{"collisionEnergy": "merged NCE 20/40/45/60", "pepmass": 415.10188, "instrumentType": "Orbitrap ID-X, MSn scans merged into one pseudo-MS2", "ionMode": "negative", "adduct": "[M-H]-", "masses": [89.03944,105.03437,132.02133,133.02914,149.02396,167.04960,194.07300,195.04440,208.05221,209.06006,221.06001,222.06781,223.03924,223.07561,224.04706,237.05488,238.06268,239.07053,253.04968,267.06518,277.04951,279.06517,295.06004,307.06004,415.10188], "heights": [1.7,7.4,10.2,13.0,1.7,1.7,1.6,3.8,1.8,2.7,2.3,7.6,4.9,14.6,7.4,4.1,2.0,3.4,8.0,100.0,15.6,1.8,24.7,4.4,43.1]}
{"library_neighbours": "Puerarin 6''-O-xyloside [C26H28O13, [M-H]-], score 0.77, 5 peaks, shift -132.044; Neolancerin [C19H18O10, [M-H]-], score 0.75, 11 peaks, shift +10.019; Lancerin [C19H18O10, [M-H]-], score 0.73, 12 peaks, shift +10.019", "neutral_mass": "416.1107", "formula": "C21H20O9", "neutral_losses": "C6H10O5 (an anhydrohexose) to 253.04968", "class": "Isoflavonoids / Isoflavonoid C-glycosides", "smiles": "O=c1c(-c2ccc(O)cc2)coc2c(C3OC(CO)C(O)C(O)C3O)c(O)ccc12", "name": "Puerarin"}
